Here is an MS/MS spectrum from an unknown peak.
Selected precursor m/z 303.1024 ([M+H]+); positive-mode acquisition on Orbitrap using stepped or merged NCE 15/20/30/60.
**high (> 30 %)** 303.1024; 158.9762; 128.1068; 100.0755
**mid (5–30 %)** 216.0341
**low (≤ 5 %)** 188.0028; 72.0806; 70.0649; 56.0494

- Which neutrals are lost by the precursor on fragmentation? C4H9NO (morpholine) to 216.0341
- Which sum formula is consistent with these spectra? C14H20Cl2N2O
- Candidate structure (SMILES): Clc1cccc(Cl)c1CNCCCN1CCOCC1
